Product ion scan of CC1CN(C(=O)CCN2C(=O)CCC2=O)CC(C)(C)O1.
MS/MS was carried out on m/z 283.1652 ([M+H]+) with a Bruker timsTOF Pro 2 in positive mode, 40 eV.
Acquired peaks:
30-100% at m/z 166.1231 [C10H16NO+],154.0505 [C7H8NO3+],130.1229 [C7H16NO+],126.0554 [C6H8NO2+],112.1122 [C7H14N+],112.0394 [C5H6NO2+].
5-30% at m/z 184.1333 [C10H18NO2+],113.0602 [C6H9O2+],100.0396 [C4H6NO2+],98.0604 [C5H8NO+],95.0857 [C7H11+],84.0814 [C5H10N+],84.0443 [C4H6NO+],70.0651 [C4H8N+].
0-5% at m/z 138.1285 [C9H16N+],112.0757 [C6H10NO+].
Collision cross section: 166.6
